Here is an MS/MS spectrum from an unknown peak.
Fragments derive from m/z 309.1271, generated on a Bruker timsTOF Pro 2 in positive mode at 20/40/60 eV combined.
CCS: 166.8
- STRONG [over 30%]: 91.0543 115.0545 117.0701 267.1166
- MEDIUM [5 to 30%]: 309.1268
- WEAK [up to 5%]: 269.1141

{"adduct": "[M+H]+", "formula": "C15H20N2O3S", "name": "rac-N-(1-{[(1R,2S)-2-phenylcyclopropyl]sulfonyl}pyrrolidin-3-yl)acetamide", "smiles": "CC(=O)NC1CCN(S(=O)(=O)C2CC2c2ccccc2)C1"}
